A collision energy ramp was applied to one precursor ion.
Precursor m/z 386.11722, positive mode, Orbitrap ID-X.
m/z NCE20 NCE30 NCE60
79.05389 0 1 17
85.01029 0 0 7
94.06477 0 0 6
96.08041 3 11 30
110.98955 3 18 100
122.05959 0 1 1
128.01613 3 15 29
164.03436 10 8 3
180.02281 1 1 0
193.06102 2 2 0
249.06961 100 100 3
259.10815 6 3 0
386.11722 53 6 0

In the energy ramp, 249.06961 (C12H13N2O2S+) starts as the base peak and 110.98955 (C5H3OS+) ends as it.
{"adduct": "[M+H]+", "formula": "C19H19N3O4S", "smiles": "O=C(NC1CC2CC1N(C(=O)Nc1ccc3c(c1)OCO3)C2)c1cccs1"}
